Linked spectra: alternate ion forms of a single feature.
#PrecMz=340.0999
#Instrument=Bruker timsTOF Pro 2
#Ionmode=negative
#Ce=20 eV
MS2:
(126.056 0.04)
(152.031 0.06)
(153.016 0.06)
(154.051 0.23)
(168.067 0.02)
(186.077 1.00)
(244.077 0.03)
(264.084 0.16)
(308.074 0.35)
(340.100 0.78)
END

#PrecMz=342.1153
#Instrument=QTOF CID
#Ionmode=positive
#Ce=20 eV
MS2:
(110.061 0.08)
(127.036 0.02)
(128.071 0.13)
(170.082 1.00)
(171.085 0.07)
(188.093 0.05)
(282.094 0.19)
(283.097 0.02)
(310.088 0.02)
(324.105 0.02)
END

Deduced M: 341.1072 from 340.0999 as [M-H]-; 341.1080 from 342.1153 as [M+H]+.
FORMULA	C16H17F2NO5
FRAGMENTS	from the [M-H]- precursor, 308.074 C15H12F2NO4-; 264.084 C14H12F2NO2-; 186.077 C8H12NO4-; 154.051 C7H8NO3-; 152.031 C8H4F2N-
SMILES	c1ccc(CC(=O)NC(C(=O)OC)C2CC(C(=O)O)C2)c(F)c1F
